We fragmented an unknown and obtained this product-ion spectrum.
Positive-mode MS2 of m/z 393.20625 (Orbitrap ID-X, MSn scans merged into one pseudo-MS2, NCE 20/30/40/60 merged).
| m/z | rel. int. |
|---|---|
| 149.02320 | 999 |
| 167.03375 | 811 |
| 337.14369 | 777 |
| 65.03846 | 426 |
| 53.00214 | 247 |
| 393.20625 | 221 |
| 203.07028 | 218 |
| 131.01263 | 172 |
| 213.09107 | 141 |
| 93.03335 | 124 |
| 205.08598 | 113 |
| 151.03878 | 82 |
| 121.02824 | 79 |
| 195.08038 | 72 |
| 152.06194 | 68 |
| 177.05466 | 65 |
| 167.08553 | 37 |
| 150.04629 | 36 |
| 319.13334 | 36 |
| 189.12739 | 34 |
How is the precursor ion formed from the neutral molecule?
[M+H]+
Elemental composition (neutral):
C25H28O4
So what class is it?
Phenylpropanoids and polyketides / Flavonoids
Substructure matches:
ketone; phenol; benzene ring; prenyl
Which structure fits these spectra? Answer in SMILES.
CC(C)=CCc1cc(C2CC(=O)c3ccc(O)c(CC=C(C)C)c3O2)ccc1O
Name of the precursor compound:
Glabrol
